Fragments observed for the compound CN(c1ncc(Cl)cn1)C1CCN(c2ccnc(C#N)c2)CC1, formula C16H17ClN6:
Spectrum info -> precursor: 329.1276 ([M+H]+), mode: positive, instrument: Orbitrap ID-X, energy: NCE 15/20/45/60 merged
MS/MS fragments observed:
BEGIN PEAKS
(55.0539 0.076) <C4H7+>
(67.0538 0.020) <C5H7+>
(105.0443 0.032) <C6H5N2+>
(130.0397 0.030) <C7H4N3+>
(132.0553 0.712) <C7H6N3+>
(144.0321 0.029) <C5H7ClN3+>
(158.0711 0.035) <C9H8N3+>
(182.0480 0.077) <C8H9ClN3+>
(186.1025 0.346) <C11H12N3+>
(297.0905 0.021)
(329.1270 1.000) <C16H18ClN6+>
END PEAKS
